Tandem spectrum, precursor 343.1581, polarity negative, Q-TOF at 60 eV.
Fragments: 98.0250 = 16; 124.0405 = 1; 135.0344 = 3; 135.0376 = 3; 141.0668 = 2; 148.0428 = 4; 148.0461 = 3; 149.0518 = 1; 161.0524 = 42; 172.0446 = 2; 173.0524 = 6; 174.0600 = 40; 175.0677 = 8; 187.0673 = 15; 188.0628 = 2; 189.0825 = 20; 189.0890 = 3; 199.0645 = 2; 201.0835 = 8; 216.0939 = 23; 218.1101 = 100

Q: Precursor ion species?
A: [M-H]-
Q: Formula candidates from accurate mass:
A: C20H25ClN2O (-0.5 ppm), C18H21FN4O2 (+1.5 ppm), C18H29FOS2 (+2.9 ppm), C13H22ClFN8 (+4.0 ppm), C13H27F2N2O4P (-6.6 ppm); 55 CHNOPSFCl formulas within 10 ppm
Q: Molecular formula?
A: C18H21FN4O2
Q: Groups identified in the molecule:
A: amide; lactam; benzene ring; piperidine; imidazole; aryl fluoride
Q: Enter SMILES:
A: CN1CC(C(=O)N2CCC(c3nc4c(F)cccc4[nH]3)CC2)CC1=O
